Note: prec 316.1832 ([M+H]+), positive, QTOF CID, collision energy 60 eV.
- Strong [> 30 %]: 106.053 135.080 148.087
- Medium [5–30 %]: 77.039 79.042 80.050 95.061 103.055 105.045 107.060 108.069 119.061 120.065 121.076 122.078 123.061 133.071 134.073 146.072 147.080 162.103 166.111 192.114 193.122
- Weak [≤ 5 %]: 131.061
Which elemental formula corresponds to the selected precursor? C18H23FN3O+. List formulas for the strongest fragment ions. 148.087 C8H10N3+, 107.060 C6H7N2+, 106.053 C6H6N2+. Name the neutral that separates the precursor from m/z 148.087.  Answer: C10H13FO. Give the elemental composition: C18H22FN3O. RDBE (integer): 9. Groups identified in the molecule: aniline nitrogen, benzene ring, pyridine, morpholine, aryl fluoride. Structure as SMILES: Cc1nc(N2CCOCC2)ccc1NC(C)c1ccccc1F. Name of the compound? N-[1-(2-fluorophenyl)ethyl]-2-methyl-6-(morpholin-4-yl)pyridin-3-amine.
